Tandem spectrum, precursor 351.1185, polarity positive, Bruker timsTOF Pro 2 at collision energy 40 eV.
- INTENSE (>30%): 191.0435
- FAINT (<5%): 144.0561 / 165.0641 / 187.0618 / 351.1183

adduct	[M+H]+
formula	C15H13F3N6O
smiles	Cc1nn(CC(F)(F)F)cc1C(=O)Nc1cccc(-c2nnc[nH]2)c1
